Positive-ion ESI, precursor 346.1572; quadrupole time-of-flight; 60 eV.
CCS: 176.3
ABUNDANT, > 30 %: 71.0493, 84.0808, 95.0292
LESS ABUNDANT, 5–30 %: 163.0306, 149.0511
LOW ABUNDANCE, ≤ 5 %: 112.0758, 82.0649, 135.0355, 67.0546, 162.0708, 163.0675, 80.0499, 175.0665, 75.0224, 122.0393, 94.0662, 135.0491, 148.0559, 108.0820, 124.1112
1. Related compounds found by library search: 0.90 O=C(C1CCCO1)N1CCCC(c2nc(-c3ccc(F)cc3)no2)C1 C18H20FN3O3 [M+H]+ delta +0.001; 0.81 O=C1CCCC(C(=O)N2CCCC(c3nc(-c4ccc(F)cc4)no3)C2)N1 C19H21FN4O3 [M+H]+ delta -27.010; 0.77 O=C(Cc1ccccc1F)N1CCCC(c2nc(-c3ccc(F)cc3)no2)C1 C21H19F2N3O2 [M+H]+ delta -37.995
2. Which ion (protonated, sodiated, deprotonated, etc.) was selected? [M+H]+
3. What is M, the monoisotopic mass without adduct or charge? 345.1489
4. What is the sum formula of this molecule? C18H20FN3O3
5. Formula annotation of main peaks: 163.0306 C8H4FN2O+, 149.0511 C8H6FN2+, 95.0292 C6H4F+, 84.0808 C5H10N+, 71.0493 C4H7O+
6. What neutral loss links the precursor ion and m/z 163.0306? C10H17NO2
7. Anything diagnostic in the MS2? 84.0808 = tetrahydropyridinium (piperidine type)
8. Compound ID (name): 3-[3-(3-fluorophenyl)-1,2,4-oxadiazol-5-yl]-1-(oxolane-2-carbonyl)piperidine
9. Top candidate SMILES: O=C(C1CCCO1)N1CCCC(c2nc(-c3cccc(F)c3)no2)C1
